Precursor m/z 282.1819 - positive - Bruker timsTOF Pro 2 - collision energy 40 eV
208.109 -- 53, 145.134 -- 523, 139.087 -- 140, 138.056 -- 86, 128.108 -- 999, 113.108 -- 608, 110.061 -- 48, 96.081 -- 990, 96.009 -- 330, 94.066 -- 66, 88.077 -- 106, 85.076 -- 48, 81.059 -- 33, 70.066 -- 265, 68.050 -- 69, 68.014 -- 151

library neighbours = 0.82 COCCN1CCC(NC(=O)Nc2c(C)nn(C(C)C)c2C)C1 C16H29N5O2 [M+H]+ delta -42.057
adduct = [M+H]+
candidate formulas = C11H24FN3O4 (-1.6 ppm), C14H23N3O3 (+2.4 ppm), C12H28NO4P (-3.5 ppm), C12H20FN7 (-6.4 ppm), C14H26ClF2N (+8.7 ppm); 11 CHNOPSFCl formulas within 10 ppm
formula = C14H23N3O3
diagnostic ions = 70.066 = pyrrolinium (proline/pyrrolidine immonium)
rdbe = 5
name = N-[1-(2-methoxyethyl)pyrrolidin-3-yl]-3-(propan-2-yl)-1,2-oxazole-4-carboxamide
smiles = COCCN1CCC(NC(=O)c2conc2C(C)C)C1
